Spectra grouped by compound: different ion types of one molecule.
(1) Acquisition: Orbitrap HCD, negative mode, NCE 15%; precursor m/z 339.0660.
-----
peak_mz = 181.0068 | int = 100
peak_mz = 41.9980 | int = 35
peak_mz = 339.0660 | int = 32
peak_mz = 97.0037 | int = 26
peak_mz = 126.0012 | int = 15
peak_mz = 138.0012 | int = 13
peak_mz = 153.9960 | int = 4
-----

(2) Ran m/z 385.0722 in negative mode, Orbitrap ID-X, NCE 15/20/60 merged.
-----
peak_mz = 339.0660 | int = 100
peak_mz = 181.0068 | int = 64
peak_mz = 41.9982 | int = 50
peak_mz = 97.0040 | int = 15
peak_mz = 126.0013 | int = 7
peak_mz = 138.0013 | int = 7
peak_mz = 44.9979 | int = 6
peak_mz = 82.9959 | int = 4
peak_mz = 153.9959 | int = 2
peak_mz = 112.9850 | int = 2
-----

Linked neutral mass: 340.0733 from 339.0660 as [M-H]-, 340.0740 from 385.0722 as [M+HCOO]-
1. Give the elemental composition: C15H12N6O2S
2. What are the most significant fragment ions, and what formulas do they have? from the [M-H]- precursor, 41.9980 CNO-
3. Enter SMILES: Cn1nnc2ccc(-c3noc(CNC(=O)c4cccs4)n3)cc21
